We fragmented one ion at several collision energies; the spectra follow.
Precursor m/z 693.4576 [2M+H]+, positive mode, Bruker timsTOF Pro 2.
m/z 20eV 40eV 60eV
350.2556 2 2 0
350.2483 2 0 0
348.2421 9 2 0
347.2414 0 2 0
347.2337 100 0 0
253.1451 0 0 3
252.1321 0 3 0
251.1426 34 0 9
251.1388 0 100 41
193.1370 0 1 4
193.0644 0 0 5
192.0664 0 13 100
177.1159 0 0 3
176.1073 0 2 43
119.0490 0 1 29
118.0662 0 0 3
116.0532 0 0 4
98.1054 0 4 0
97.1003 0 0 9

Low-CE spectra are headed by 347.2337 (C20H31N2O3+); high-CE spectra are headed by 192.0664 (C10H10NO3+).
Fragmentation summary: 347.2337 C20H31N2O3+; 251.1388 C13H19N2O3+; 192.0664 C10H10NO3+; 176.1073 C11H14NO+; 119.0490 C8H7O+
Which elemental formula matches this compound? C20H30N2O3
Inferred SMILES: CC(C)NC(=O)c1cccc(CNC(=O)COC2CCCCC2C)c1
